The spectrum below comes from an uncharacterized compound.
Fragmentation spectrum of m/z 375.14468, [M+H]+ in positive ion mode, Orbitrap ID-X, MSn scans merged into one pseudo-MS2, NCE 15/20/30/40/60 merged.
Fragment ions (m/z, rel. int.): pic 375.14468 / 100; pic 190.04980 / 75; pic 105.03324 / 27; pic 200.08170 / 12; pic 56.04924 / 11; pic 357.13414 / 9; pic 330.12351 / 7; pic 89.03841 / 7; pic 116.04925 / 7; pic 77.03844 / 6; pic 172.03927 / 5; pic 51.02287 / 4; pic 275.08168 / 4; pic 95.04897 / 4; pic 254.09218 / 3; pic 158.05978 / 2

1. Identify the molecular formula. C21H18N4O3
2. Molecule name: N-(1,5-dimethyl-3-oxo-2-phenyl-2,3-dihydro-1H-pyrazol-4-yl)-5-phenyl-3-isoxazolecarboxamide
3. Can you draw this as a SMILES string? Cc1c(NC(=O)c2cc(-c3ccccc3)on2)c(=O)n(-c2ccccc2)n1C
